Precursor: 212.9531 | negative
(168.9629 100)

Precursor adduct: [M-H]-. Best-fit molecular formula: C7H3ClN2O2S. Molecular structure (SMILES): O=C(O)c1cc2c(Cl)ncnc2s1. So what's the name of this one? 4-CHLOROTHIENO[2,3-D]PYRIMIDINE-6-CARBOXYLIC ACID. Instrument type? Orbitrap ID-X. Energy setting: NCE 15.
